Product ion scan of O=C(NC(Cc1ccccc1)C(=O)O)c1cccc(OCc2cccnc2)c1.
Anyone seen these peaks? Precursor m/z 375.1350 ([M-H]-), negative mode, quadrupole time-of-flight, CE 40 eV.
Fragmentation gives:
# S (above 30% of base peak)
147.0326 [C8H5NO2-]	148.0407 [C8H6NO2-]	238.0877 [C15H12NO2-]
# M (5-30%)
92.0266 [C6H4O-]	105.0349 [C7H5O-]	252.1025 [C16H14NO2-]
# W (below 5%)
78.0346 [C5H4N-]	91.0551 [C7H7-]	93.0350 [C6H5O-]	136.0397 [C7H6NO2-]	184.0762 [C12H10NO-]	331.1444 [C21H19N2O2-]
Ion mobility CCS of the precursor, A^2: 186.2
